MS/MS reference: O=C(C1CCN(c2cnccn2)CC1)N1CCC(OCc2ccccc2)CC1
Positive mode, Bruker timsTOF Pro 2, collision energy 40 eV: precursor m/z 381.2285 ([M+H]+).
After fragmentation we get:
84.0816 (5, C5H10N+), 91.0553 (38, C7H7+), 108.0566 (76, C5H6N3+), 134.0725 (13, C7H8N3+), 146.0721 (3, C8H8N3+), 160.0878 (16, C9H10N3+), 162.1034 (80, C9H12N3+), 172.0880 (9, C10H10N3+), 190.0982 (100, C10H12N3O+), 192.1391 (4, C12H18NO+), 280.1456 (2), 286.1800 (4, C18H24NO2+), 381.2295 (3, C22H29N4O2+)
Collision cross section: 191.1
